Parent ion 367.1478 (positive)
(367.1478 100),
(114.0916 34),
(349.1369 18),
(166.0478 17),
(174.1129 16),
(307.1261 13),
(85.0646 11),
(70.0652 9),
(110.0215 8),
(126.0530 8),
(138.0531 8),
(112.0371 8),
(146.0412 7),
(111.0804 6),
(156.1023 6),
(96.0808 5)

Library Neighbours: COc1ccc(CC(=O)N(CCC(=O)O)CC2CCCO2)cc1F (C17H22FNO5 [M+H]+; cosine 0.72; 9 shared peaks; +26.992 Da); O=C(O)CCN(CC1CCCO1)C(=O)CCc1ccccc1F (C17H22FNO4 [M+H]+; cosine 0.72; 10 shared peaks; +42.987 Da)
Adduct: [M+H]+
Candidate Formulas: C13H24ClFN6OS (+0.1 ppm), C15H21F3N2O5 (+0.7 ppm), C12H19N10O2P (-6.8 ppm), C11H25F3N4O2S2 (+9.3 ppm); 95 CHNOPSFCl formulas within 10 ppm
Formula: C15H21F3N2O5
Fragments: 349.1369 C15H20F3N2O4+; 166.0478 C6H7F3NO+; 114.0916 C6H12NO+
Groups: carboxylic acid; amide; lactam; trifluoromethyl
Smiles: C(F)(F)(F)CN1CC(C(=O)N(CCC(=O)O)CC2CCCO2)CC1=O
Instrument: Bruker timsTOF Pro 2
Collision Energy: 20/40/60 eV combined
Ccs: 178.8
